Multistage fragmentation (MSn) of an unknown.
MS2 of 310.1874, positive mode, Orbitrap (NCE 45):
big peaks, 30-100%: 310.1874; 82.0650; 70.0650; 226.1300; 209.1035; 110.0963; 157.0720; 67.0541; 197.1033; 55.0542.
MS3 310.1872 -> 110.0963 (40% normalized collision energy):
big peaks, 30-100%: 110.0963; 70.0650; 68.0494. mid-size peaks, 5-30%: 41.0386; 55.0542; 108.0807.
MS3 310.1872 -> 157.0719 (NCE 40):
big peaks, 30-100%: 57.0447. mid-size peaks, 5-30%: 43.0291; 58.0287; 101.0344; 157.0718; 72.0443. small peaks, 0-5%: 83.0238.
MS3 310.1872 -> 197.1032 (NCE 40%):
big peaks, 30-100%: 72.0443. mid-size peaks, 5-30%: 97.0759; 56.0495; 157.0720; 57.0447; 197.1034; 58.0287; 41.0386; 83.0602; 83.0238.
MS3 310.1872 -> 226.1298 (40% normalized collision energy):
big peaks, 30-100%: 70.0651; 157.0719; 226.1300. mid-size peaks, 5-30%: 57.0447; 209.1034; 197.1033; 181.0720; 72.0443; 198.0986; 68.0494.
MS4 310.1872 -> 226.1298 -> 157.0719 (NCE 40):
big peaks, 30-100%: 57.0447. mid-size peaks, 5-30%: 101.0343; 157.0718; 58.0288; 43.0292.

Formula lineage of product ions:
C14H24N5O3+ -(C7H12N4O3)-> C7H12N+
C14H24N5O3+ -(C9H15NO)-> C5H9N4O2+
C14H24N5O3+ -(C6H11NO)-> C8H13N4O2+
C14H24N5O3+ -(C5H8O)-> C9H16N5O2+ -(C4H7N)-> C5H9N4O2+
1. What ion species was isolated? [M+H]+
2. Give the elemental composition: C14H23N5O3
3. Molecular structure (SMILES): COc1nc(NC2CCN(C3CCOCC3)C2)nc(OC)n1
